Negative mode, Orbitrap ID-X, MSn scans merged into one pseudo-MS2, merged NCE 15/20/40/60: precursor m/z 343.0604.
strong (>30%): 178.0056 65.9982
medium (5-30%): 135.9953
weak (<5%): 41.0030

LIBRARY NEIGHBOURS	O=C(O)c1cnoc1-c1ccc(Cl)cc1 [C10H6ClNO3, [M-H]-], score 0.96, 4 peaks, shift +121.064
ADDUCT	[M-H]-
NEUTRAL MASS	344.0676
FORMULA	C16H13ClN4O3
RDBE	12
GROUPS	amide; benzene ring; aryl chloride
SMILES	Cn1nc(C(=O)NCc2cc(-c3ccc(Cl)cc3)on2)ccc1=O
